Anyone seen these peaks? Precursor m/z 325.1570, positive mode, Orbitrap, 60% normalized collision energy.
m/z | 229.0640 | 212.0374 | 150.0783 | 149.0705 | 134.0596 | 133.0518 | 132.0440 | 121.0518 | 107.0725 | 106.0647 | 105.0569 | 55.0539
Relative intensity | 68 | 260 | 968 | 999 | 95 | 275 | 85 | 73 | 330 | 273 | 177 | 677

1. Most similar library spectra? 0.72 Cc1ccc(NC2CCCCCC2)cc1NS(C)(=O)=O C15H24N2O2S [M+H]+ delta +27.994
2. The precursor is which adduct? [M+H]+
3. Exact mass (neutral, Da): 324.1508
4. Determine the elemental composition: C16H24N2O3S
5. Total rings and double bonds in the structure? 6
6. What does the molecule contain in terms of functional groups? amide, aniline nitrogen, sulfonamide, benzene ring
7. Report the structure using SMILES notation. CN(c1ccc(C(=O)NC2CCCCCC2)cc1)S(C)(=O)=O
